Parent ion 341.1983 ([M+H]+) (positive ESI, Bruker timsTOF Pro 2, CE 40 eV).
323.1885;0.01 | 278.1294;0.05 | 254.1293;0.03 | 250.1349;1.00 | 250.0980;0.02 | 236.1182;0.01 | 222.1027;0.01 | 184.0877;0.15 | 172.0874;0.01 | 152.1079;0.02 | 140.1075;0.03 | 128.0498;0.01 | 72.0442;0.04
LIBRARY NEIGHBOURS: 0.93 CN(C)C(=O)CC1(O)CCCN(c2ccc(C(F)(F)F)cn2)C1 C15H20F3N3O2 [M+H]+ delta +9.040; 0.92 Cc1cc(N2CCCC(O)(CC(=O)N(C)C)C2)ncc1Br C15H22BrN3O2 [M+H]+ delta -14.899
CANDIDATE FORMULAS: C19H24N4O2 (+3.2 ppm), C9H22F2N10O2 (+4.4 ppm), C14H30FN2O4P (-5.0 ppm), C17H34Cl2O2 (-7.5 ppm); 35 CHNOPSFCl formulas within 10 ppm
FORMULA: C19H24N4O2
FRAGMENTS: 278.1294 C17H16N3O+; 250.1349 C16H16N3+; 184.0877 C11H10N3+
SMILES: CN(C)C(=O)CC1(O)CCCN(c2cnc(-c3ccccc3)cn2)C1
